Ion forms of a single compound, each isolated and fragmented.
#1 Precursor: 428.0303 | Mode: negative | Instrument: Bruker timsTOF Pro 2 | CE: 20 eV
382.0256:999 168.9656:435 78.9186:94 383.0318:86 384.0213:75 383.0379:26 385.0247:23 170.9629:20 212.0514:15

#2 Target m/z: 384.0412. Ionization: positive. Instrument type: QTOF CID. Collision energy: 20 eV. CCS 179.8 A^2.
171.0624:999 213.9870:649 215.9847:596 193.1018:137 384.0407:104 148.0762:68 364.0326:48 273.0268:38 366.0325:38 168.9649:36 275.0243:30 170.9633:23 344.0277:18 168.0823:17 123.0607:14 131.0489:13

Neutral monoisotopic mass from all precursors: 383.0321 from 428.0303 as [M+HCOO]-, 383.0339 from 384.0412 as [M+H]+.
formula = C17H16BrF2NO2
fragments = from the [M+H]+ precursor, 364.0326 C17H16BrFNO2+, 171.0624 C9H9F2O+, 168.9649 C7H6Br+, 148.0762 C9H10NO+
smiles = CC(NC(=O)Cc1ccc(Br)cc1)c1cccc(OC(F)F)c1
name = 2-(4-bromophenyl)-N-{1-[3-(difluoromethoxy)phenyl]ethyl}acetamide
